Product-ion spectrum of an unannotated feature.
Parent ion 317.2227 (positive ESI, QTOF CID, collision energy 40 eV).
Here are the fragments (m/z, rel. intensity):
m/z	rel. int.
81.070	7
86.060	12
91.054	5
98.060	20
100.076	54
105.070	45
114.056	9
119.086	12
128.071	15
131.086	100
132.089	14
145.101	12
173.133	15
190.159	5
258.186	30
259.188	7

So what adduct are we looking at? [M+H]+. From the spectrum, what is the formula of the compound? C19H28N2O2. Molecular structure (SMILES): C1CC(c2ccc(C)cc2)C(CC)N1C(=O)CCCC(=O)NC.
